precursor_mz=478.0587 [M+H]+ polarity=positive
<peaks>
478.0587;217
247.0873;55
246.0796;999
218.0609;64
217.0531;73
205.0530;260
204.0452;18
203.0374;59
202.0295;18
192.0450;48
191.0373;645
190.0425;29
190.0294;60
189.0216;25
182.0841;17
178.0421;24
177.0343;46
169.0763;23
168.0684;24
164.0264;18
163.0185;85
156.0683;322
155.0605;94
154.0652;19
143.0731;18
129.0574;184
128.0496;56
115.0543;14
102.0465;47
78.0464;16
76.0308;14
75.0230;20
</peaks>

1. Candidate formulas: C16H10F2N9O5P (+0.8 ppm), C19H16ClN5O6S (+0.9 ppm), C25H8FN5O5 (+1.0 ppm), C15H14F3N7O4S2 (+2.8 ppm); 216 CHNOPSFCl formulas within 5 ppm
2. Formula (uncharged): C19H16ClN5O6S
3. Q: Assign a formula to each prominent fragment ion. 155.0605 C10H7N2+, 129.0574 C9H7N+, 128.0496 C9H6N+
4. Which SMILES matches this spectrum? O=[N+]([O-])c1ccc(S(=O)(=O)N2CCN(c3ccnc4cc(Cl)ccc34)CC2)c([N+](=O)[O-])c1
5. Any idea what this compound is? VR23
6. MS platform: Orbitrap ID-X, MSn scans merged into one pseudo-MS2
7. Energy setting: merged NCE 20/40/45/60
